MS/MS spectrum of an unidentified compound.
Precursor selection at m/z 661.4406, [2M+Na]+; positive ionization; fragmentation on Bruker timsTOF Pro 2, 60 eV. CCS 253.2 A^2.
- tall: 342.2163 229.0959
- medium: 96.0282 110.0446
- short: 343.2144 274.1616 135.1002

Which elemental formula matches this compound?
C18H29N3O2
List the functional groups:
tertiary amine, urea, pyrrolidine, furan
Any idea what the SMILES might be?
CN(CC1CCCC1)C(=O)NCC(c1ccco1)N1CCCC1
